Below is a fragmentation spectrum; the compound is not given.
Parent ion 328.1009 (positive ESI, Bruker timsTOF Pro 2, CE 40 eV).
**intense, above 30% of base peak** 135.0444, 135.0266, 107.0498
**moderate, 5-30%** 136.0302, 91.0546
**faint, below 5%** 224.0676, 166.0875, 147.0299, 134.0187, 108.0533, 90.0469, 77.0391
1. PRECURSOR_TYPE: [M+H]+
2. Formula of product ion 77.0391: C6H5+
3. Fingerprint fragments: 91.0546 = benzyl/tropylium, 77.0391 = phenyl
4. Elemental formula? C18H17NO3S
5. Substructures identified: carboxylic acid; amide; thioether; benzene ring
6. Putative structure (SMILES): CN(Cc1ccc(C(=O)O)cc1)C(=O)C1CSc2ccccc21
7. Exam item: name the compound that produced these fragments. 4-{[1-(2,3-dihydro-1-benzothiophen-3-yl)-N-methylformamido]methyl}benzoic acid
